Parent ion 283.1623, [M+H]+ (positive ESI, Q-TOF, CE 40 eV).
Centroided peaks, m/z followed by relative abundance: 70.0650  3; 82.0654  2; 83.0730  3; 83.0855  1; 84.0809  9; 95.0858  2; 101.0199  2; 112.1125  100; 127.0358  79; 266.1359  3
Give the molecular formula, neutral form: C15H20F2N2O
Inferred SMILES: CC(N)C1CCCN(C(=O)Cc2ccc(F)c(F)c2)C1
